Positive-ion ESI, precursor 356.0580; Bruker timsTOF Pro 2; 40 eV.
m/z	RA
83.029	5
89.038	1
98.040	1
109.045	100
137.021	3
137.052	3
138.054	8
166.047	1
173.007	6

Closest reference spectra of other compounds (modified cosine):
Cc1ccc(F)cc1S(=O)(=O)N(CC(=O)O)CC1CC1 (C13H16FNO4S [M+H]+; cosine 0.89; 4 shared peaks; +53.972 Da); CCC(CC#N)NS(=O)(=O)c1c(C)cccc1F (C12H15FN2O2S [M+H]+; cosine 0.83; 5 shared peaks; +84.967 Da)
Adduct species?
[M+H]+
What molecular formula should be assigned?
C13H13F4NO4S
Predicted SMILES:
Cc1cc(F)cc(S(=O)(=O)N2CC(C(=O)O)C(C(F)(F)F)C2)c1
Compound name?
(3S,4S)-1-(3-fluoro-5-methylbenzenesulfonyl)-4-(trifluoromethyl)pyrrolidine-3-carboxylic acid
